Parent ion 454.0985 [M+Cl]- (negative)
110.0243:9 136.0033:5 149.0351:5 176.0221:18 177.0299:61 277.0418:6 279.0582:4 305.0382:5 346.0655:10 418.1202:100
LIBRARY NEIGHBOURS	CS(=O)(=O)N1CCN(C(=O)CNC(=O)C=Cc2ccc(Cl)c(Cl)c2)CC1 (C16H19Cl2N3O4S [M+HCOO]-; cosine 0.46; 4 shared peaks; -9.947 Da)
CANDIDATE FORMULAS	C20H19F2N3O5 (-0.4 ppm), C16H32ClFNO2PS2 (+1.5 ppm), C16H26N3O6PS (+2.6 ppm); 96 CHNOPSFCl formulas within 5 ppm
FORMULA	C20H19F2N3O5
CLASS	Organoheterocyclic compounds > Pyridines and derivatives > Pyridinecarboxylic acids and derivatives
GROUPS	amide; lactam; benzene ring; pyridine; aryl fluoride
NAME	Dolutegravir
SMILES	C1COC2Cn3cc(C(=O)NCc4ccc(F)cc4F)c(=O)c(O)c3C(=O)N2C1C
INSTRUMENT	Orbitrap ID-X
COLLISION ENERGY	stepped or merged NCE 15/20/60
